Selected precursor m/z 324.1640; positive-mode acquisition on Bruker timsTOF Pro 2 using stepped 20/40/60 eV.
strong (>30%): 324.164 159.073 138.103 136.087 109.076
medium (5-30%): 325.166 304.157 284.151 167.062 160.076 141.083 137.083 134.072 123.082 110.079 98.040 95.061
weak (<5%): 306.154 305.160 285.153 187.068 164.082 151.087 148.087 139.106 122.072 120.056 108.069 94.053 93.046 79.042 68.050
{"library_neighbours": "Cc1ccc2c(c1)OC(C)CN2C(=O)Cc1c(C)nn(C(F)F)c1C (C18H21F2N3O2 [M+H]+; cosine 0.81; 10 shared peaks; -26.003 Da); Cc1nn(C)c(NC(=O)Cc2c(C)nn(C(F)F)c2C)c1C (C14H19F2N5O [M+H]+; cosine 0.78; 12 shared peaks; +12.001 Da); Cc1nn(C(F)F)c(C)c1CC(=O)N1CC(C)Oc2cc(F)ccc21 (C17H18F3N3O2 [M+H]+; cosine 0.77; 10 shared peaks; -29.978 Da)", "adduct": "[M+H]+", "candidate_formulas": "C15H19F2N5O (+3.0 ppm), C16H28Cl2FN (-4.8 ppm), C18H18FN5 (+6.5 ppm), C14H29NO3S2 (-6.7 ppm), C14H23F2NO5 (+7.1 ppm); 25 CHNOPSFCl formulas within 10 ppm", "formula": "C15H19F2N5O", "fragments": "304.157 C15H19FN5O+, 284.151 C15H18N5O+, 167.062 C8H8FN2O+, 159.073 C7H9F2N2+, 141.083 C7H10FN2+, 138.103 C7H12N3+, 136.087 C7H10N3+, 109.076 C6H9N2+", "smiles": "Cc1nn(C(F)F)c(C)c1CC(=O)Nc1cccnc1N(C)C"}
